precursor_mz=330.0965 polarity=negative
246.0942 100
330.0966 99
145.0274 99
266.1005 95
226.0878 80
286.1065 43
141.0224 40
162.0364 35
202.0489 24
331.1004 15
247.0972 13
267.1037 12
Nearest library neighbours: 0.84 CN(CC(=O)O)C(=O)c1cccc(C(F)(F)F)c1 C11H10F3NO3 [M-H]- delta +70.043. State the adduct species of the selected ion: [M-H]-. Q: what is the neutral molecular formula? C15H16F3NO4. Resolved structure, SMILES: O=C(O)CN(C(=O)c1cccc(C(F)(F)F)c1)C1CCOCC1. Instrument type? Bruker timsTOF Pro 2. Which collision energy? stepped 20/40/60 eV. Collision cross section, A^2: 176.1.
